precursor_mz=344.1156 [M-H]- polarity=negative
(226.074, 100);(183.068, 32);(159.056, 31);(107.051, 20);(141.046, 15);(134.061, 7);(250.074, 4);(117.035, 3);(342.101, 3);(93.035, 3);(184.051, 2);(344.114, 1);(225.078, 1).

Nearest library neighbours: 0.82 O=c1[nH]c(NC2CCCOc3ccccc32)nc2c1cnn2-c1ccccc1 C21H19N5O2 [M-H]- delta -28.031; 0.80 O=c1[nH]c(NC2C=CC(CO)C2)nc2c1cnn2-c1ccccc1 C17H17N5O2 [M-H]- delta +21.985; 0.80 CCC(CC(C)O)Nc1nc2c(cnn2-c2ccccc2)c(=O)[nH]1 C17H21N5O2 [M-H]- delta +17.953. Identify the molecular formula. C19H15N5O2. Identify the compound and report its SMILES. O=c1[nH]c(NC2COc3ccccc32)nc2c1cnn2-c1ccccc1. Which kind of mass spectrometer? Bruker timsTOF Pro 2. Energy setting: 40 eV. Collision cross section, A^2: 181.3.
